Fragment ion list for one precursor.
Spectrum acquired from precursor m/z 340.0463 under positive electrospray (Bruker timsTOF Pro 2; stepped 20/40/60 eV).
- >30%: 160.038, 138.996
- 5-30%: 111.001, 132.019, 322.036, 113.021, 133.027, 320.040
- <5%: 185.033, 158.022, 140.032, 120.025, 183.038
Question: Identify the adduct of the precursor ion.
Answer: [M+H]+
Question: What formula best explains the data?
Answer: C15H9ClF3N3O
Question: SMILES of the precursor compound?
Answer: Fc1ccc(NCc2noc(-c3cccc(Cl)c3)n2)c(F)c1F
Question: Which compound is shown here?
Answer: N-{[5-(3-chlorophenyl)-1,2,4-oxadiazol-3-yl]methyl}-2,3,4-trifluoroaniline
